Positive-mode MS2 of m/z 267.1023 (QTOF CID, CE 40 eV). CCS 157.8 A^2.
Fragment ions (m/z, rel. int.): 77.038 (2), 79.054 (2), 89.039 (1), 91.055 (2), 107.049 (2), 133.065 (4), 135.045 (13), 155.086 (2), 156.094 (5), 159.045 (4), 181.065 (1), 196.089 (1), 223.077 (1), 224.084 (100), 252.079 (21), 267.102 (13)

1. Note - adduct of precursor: [M+H]+
2. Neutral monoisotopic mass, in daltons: 266.0943
3. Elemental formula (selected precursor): C17H15O3+
4. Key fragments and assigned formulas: 252.079 C16H12O3+, 224.084 C15H12O2+, 159.045 C10H7O2+, 133.065 C9H9O+
5. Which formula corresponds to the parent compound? C17H14O3
6. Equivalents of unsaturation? 11
7. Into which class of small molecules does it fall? Flavonoids
8. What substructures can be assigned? methoxy, benzene ring
9. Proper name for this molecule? 2-(4-Methoxyphenyl)-6-methyl-4H-chromen-4-one
10. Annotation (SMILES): c1c(-c2ccc(OC)cc2)oc2ccc(C)cc2c1=O
